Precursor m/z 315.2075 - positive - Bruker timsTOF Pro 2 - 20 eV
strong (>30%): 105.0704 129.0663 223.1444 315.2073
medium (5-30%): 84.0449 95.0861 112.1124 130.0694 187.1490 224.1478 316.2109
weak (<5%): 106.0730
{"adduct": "[M+H]+", "neutral_mass": "314.1994", "candidate_formulas": "C11H28ClFN6O (+1.6 ppm), C19H26N2O2 (+2.5 ppm), C9H27FN8OS (-3.3 ppm); 18 CHNOPSFCl formulas within 10 ppm", "formula": "C19H26N2O2", "smiles": "Cc1ccccc1C1(CNC(=O)C2CCC(=O)N2)CCCCC1", "name": "N-{[1-(2-methylphenyl)cyclohexyl]methyl}-5-oxopyrrolidine-2-carboxamide"}
